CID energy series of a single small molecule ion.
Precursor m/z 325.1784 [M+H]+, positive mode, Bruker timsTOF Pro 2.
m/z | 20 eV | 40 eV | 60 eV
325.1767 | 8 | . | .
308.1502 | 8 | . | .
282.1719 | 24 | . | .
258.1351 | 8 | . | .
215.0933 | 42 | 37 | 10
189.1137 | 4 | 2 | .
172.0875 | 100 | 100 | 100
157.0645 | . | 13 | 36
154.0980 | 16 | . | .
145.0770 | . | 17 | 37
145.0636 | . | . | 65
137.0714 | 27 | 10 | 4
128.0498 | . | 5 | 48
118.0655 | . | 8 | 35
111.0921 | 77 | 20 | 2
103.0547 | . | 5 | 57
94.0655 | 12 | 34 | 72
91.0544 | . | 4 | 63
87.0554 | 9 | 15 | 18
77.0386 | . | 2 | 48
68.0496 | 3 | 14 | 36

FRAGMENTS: 215.0933 C11H11N4O+, 172.0875 C10H10N3+, 154.0980 C7H12N3O+, 145.0770 C9H9N2+, 137.0714 C7H9N2O+, 128.0498 C9H6N+, 118.0655 C8H8N+, 111.0921 C6H11N2+
FORMULA: C17H20N6O
SMILES: CC(NC(=O)NCCn1cccc1)c1cccc(-n2cncn2)c1
